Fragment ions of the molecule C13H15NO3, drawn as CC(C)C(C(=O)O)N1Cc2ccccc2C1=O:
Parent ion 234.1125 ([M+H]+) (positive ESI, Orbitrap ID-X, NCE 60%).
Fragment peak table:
Major (30-100%): [55.054 [C4H7+]; 134.060 [C8H8NO+]; 146.060 [C9H8NO+]]
Moderate (5-30%): [91.054 [C7H7+]; 116.049 [C8H6N+]; 188.107 [C12H14NO+]]
Minor (0-5%): [119.049 [C8H7O+]; 132.044 [C8H6NO+]]
